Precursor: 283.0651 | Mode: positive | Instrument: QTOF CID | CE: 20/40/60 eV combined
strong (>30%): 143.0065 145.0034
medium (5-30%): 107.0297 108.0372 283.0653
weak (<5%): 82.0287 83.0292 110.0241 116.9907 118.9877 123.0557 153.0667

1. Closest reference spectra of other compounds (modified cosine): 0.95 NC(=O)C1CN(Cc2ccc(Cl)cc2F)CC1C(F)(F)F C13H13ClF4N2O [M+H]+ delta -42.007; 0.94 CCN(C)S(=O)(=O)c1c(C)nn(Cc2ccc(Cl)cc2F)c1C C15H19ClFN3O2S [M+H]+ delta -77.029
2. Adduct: [M+H]+
3. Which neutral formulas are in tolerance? C14H16ClO2P (+0.6 ppm), C14H10N4OS (+1.0 ppm), C13H12ClFN2O2 (+2.4 ppm), C9H5F3N8 (-3.9 ppm), C10H16Cl2F4 (+4.6 ppm); 46 CHNOPSFCl formulas within 10 ppm
4. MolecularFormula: C13H12ClFN2O2
5. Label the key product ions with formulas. 153.0667 C7H9N2O2+, 143.0065 C7H5ClF+, 108.0372 C7H5F+, 107.0297 C7H4F+
6. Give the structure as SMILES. Cc1cc(C(=O)N(C)Cc2c(F)cccc2Cl)on1
